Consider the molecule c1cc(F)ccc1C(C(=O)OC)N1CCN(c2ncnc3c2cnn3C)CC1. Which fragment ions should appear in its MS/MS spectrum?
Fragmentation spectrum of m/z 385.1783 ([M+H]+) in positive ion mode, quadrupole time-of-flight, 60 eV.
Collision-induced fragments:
-----
'91.055','10' <C7H7+>
'95.029','10' <C6H4F+>
'109.045','56' <C7H6F+>
'111.061','8' <C7H8F+>
'123.024','14' <C7H4FO+>
'133.051','16' <C6H5N4+>
'135.067','2' <C6H7N4+>
'139.056','100' <C8H8FO+>
'149.083','3'
'150.078','20'
'162.079','7'
'174.077','3' <C8H8N5+>
'176.094','19'
'202.109','12' <C10H12N5+>
-----
Ion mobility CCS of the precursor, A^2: 194.3
